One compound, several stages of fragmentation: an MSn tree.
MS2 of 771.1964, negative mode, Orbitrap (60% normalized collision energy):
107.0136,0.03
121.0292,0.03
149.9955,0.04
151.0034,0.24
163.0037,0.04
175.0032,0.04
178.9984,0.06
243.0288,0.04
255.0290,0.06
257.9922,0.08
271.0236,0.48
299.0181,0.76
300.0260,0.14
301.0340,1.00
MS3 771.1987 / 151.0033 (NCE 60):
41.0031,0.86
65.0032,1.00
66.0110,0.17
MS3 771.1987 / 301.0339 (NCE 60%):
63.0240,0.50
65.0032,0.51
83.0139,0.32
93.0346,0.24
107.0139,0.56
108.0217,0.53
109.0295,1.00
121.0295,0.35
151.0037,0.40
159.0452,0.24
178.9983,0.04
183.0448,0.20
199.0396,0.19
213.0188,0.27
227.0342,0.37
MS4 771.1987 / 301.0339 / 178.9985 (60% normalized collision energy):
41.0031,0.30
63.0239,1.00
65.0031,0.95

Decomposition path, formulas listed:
C33H39O21-, minus C18H30O14 gives C15H9O7-
1. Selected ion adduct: [M-H]-
2. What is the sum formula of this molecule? C33H40O21
3. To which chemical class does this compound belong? Flavonoid glycosides
4. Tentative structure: CC1OC(Oc2c(-c3ccc(O)c(O)c3)oc3cc(OC4OC(CO)C(O)C(O)C4O)cc(O)c3c2=O)C(O)C(O)C1OC1OC(CO)C(O)C(O)C1O
